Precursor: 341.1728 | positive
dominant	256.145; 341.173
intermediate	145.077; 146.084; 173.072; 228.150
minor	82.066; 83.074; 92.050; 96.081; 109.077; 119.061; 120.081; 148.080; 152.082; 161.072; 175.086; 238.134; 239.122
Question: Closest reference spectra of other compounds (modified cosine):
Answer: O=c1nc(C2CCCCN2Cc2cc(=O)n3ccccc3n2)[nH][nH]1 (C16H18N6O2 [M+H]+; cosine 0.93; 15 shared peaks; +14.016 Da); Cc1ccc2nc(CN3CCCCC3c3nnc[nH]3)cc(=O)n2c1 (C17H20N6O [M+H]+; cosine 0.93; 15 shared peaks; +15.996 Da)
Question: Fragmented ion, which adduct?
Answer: [M+H]+
Question: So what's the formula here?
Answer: C17H20N6O2
Question: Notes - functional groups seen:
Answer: tertiary amine; pyridine; piperidine; pyrimidine
Question: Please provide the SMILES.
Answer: Cc1ccc2nc(CN3CCCCC3c3nc(=O)[nH][nH]3)cc(=O)n2c1
Question: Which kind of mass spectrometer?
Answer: Bruker timsTOF Pro 2
Question: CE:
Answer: stepped 20/40/60 eV
Question: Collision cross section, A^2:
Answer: 181.0
